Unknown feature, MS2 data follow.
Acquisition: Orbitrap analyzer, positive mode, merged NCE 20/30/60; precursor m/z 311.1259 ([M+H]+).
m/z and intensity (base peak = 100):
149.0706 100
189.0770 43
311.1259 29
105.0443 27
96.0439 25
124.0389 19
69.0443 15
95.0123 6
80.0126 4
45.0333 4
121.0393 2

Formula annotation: C15H14N6O2
Output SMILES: C(=O)(NCCn1nc(-n2cccn2)ccc1=O)c1ccccn1
